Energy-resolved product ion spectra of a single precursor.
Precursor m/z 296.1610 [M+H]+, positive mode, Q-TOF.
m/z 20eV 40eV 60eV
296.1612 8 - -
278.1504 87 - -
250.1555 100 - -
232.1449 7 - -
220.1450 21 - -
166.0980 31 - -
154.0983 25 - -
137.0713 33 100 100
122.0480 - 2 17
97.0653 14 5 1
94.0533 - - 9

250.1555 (C13H20N3O2+) is most intense at low collision energy but is overtaken by 137.0713 (C7H9N2O+) at high collision energy.
- What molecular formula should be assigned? C14H21N3O4
- Inferred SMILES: CC(C)c1cc(C(=O)NCC2(C(=O)O)CCOCC2)n[nH]1
